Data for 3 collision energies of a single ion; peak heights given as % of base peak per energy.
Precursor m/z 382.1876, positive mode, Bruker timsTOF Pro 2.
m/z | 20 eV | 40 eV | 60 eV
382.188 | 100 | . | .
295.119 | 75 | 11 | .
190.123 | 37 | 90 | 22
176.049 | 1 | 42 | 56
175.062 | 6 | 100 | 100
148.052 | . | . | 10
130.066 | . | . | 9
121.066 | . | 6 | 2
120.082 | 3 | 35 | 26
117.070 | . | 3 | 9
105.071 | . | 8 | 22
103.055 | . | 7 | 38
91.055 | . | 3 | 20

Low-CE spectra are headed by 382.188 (C20H24N5O3+); high-CE spectra are headed by 175.062 (C8H7N4O+).
- Which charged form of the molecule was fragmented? [M+H]+
- Determine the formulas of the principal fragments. 295.119 C16H15N4O2+, 190.123 C12H16NO+, 175.062 C8H7N4O+, 120.082 C8H10N+, 105.071 C8H9+, 103.055 C8H7+, 91.055 C7H7+
- Identify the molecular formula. C20H23N5O3
- Give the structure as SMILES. Cn1ncc2c(O)c(C(=O)NC(CN3CCOCC3)c3ccccc3)cnc21
